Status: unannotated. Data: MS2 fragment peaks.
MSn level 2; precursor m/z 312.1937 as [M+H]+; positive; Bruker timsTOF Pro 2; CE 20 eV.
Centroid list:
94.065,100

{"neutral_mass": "311.1858", "formula": "C16H21N7", "smiles": "Cc1nc2cncc(N3CCN(Cc4ccn(C)c4)CC3)n2n1"}
